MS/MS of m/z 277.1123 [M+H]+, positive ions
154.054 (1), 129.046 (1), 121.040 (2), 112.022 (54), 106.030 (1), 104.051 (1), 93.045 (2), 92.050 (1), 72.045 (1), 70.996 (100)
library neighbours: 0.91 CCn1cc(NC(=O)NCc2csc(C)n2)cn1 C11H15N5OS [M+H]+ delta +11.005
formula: C13H16N4OS
fragments: 112.022 C5H6NS+
groups: amide, pyridine, thiazole
smiles: O=C(c1ccc(NCc2csc(C)n2)nc1)N(C)C
instrument: Bruker timsTOF Pro 2
collision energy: 60 eV
ccs: 165.8
